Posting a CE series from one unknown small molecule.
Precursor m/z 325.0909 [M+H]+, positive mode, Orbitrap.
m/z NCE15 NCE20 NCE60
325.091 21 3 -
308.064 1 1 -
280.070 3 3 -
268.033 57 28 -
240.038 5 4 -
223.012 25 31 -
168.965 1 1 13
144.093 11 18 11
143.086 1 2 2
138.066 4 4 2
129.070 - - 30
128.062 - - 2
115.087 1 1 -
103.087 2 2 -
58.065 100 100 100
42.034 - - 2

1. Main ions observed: 268.033 C12H15BrNO+, 223.012 C11H12Br+, 168.965 C7H6Br+, 144.093 C11H12+, 129.070 C10H9+, 58.065 C3H8N+
2. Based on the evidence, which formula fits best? C15H21BrN2O
3. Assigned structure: CC(C)(N)C(=O)NCC1(Cc2cccc(Br)c2)CC1
